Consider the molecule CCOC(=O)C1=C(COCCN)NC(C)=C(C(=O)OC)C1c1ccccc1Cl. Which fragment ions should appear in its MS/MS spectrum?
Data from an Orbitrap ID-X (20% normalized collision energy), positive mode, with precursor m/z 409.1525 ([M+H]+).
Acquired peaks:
44.050,3% = C2H6N+ | 170.060,4% = C11H8NO+ | 202.087,2% = C12H12NO2+ | 206.037,17% = C11H9ClNO+ | 208.061,3% = C10H10NO4+ | 220.053,8% = C12H11ClNO+ | 238.064,100% = C12H13ClNO2+ | 248.048,4% = C13H11ClNO2+ | 294.090,33% = C15H17ClNO3+ | 377.127,4% = C19H22ClN2O4+
